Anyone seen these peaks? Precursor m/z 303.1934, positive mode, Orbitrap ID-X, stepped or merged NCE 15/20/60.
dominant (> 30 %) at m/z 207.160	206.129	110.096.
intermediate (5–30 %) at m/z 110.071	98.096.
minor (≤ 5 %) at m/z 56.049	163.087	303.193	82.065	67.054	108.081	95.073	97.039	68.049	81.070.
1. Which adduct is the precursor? [M+H]+
2. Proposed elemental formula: C15H22N6O
3. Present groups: tertiary amine; piperidine; pyrimidine
4. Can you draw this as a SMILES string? Cc1nnc(CN2CCC(COc3ncccn3)CC2)n1C
